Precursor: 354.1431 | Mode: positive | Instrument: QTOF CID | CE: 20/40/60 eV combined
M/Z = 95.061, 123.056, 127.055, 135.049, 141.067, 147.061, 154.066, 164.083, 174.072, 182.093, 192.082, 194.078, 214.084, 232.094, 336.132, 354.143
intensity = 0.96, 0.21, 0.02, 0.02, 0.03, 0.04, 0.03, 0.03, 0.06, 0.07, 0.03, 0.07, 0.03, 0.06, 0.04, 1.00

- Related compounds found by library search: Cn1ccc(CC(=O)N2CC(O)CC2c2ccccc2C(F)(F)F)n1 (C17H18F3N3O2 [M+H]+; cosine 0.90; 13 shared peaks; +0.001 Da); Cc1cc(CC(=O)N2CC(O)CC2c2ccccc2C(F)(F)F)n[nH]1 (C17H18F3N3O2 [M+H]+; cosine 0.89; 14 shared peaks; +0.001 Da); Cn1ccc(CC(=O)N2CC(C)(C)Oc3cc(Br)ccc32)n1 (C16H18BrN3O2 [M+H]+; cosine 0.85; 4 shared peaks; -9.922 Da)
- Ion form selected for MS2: [M+H]+
- Formulas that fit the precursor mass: C12H16FN9O3 (-0.5 ppm), C13H28N3O2PS2 (-0.7 ppm), C17H18F3N3O2 (+2.0 ppm), C15H29ClNO2PS (+3.7 ppm), C20H17F2N3O (+5.3 ppm); 67 CHNOPSFCl formulas within 10 ppm
- Elemental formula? C17H18F3N3O2
- Which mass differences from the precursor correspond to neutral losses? H2O (water) to 336.132
- Assigned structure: c1cccc(C2CC(O)CN2C(=O)Cc2nc[nH]c2C)c1C(F)(F)F
